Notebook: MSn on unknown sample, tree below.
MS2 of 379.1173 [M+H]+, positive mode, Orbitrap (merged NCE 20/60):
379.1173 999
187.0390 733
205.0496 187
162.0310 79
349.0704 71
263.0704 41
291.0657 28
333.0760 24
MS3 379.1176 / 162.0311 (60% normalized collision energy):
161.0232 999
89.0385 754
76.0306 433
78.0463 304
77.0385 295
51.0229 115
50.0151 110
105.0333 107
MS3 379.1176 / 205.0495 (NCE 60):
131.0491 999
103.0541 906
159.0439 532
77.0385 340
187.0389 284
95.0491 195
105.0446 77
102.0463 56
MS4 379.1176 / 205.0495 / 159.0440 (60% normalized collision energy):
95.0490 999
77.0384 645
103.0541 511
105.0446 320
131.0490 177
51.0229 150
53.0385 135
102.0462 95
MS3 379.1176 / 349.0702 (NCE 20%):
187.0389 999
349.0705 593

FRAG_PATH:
C22H19O6+, minus C13H13O3 gives C9H6O3+
C22H19O6+, minus C2H6 gives C20H13O6+
FORMULA: C22H18O6
CLASS: Phenylpropanoids and polyketides > Isoflavonoids
SMILES: COc1cc2c(cc1-c1coc3c4c(ccc3c1=O)OC(C)(C)C=C4)OCO2
NAME: Jamaicin
REPORTED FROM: Piscidia piscipula, Millettia ferruginea, Millettia usaramensis, Millettia pachyloba and others
